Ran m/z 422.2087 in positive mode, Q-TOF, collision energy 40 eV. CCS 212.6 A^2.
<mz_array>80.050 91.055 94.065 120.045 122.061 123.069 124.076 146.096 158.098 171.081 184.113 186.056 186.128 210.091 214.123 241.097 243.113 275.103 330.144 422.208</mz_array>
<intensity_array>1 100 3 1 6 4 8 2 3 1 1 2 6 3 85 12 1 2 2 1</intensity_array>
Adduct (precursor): [M+H]+. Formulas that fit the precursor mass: C24H27N3O4 (+3.0 ppm), C22H29F2N3OS (+3.5 ppm), C14H25F2N9O4 (+4.0 ppm), C12H33FN7O4PS (-5.3 ppm), C23H33Cl2N3 (-8.9 ppm); 112 CHNOPSFCl formulas within 10 ppm. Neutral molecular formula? C24H27N3O4. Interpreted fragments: 241.097 C14H13N2O2+; 214.123 C14H16NO+; 124.076 C7H10NO+; 122.061 C7H8NO+; 91.055 C7H7+. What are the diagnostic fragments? 91.055 = benzyl/tropylium. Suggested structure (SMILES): COC(=O)CNC(=O)c1cccc(NC(=O)C2C3CC2CN(Cc2ccccc2)C3)c1.
